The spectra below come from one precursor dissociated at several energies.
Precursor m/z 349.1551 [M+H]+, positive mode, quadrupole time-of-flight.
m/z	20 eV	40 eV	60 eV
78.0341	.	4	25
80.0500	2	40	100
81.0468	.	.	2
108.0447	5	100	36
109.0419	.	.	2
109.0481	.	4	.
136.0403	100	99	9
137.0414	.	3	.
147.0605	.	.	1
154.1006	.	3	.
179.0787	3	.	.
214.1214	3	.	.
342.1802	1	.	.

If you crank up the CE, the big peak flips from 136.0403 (C7H6NO2+) to 80.0500 (C5H6N+).
Empirical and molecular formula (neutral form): C21H20N2O3
SMILES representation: O=C(Cn1ccccc1=O)NCCOc1ccccc1-c1ccccc1
